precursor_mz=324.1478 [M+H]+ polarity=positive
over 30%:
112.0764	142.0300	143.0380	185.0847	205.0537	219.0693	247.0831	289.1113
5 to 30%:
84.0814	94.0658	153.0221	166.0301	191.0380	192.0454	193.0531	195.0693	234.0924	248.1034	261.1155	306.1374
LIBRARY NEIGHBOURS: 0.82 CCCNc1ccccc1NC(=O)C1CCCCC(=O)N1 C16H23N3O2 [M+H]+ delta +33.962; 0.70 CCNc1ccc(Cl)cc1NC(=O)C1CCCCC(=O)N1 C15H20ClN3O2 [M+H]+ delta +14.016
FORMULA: C16H22ClN3O2
SMILES: CCCNc1ccc(Cl)cc1NC(=O)C1CCCCC(=O)N1
INSTRUMENT: Bruker timsTOF Pro 2
COLLISION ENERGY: 40 eV
CCS: 179.4
